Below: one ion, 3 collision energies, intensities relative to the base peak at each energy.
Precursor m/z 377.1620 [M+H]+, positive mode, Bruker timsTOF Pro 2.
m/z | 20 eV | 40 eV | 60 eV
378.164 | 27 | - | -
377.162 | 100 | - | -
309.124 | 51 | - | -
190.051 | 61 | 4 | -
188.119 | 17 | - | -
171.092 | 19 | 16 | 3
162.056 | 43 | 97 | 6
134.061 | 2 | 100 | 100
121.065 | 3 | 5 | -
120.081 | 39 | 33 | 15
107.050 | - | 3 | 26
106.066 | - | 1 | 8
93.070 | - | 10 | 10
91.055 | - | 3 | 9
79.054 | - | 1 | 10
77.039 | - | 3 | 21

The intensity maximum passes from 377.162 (C21H21N4O3+) at low energy to 134.061 (C8H8NO+) at high energy.
MolecularFormula:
C21H20N4O3
Name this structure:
2-(3-oxo-3,4-dihydro-2H-1,4-benzoxazin-4-yl)-N-({2-[(1H-pyrazol-1-yl)methyl]phenyl}methyl)acetamide
Deduced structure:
c1ccnn1Cc1ccccc1CNC(=O)CN1C(=O)COc2ccccc21
